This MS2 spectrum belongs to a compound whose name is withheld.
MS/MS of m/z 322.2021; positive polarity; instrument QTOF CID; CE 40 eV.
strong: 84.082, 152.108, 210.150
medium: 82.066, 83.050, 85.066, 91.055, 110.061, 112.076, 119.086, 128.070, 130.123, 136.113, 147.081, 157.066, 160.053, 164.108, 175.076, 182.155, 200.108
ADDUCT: [M+H]+
NEUTRAL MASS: 321.1940
PRECURSOR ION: C18H28NO4+
FRAGMENTS: 210.150 C12H20NO2+; 182.155 C11H20NO+; 152.108 C9H14NO+; 147.081 C10H11O+; 84.082 C5H10N+
FORMULA: C18H27NO4
RDBE: 6
SMILES: CCOCC1CCN(C(=O)C(Oc2ccccc2)C(C)(C)O)C1
